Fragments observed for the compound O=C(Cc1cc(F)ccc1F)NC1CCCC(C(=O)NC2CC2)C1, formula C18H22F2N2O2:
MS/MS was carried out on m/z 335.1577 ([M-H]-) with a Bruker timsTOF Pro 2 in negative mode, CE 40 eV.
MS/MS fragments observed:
> 30 %	124.0770 127.0367
5–30 %	107.0305
≤ 5 %	150.0362
